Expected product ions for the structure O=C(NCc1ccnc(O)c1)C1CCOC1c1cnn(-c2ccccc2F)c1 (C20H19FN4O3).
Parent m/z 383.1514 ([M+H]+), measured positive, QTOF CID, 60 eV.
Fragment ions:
DOMINANT, over 30%: 80.0507; 122.0409; 133.0403; 151.0511; 175.0680 [C10H8FN2+]
INTERMEDIATE, 5 to 30%: 94.0661; 95.0301 [C6H4F+]; 105.0459; 108.0454; 123.0562; 188.0880; 201.0824 [C12H10FN2+]
